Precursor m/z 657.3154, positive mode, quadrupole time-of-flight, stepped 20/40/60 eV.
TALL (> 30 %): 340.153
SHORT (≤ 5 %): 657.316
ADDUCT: [2M+Na]+
NEUTRAL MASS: 317.1627
FORMULA: C18H23NO4
